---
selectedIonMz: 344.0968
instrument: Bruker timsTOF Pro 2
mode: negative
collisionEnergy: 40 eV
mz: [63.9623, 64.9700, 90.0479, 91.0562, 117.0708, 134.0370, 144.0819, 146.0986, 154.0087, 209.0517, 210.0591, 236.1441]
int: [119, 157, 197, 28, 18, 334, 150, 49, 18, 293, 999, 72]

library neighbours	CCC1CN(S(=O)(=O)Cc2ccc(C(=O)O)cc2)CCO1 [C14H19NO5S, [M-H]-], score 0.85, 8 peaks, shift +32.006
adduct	[M-H]-
formula	C18H19NO4S
smiles	Cc1ccc2c(c1)CN(S(=O)(=O)Cc1ccc(C(=O)O)cc1)CC2
name	4-{[(7-methyl-1,2,3,4-tetrahydroisoquinolin-2-yl)sulfonyl]methyl}benzoic acid
